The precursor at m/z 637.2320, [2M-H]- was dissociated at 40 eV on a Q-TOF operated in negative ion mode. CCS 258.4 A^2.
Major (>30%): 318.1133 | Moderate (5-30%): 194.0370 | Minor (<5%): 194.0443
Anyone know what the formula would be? C15H18ClN5O. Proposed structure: CCCC(NC(=O)C1CC1c1cccc(Cl)c1)c1nnn[nH]1.
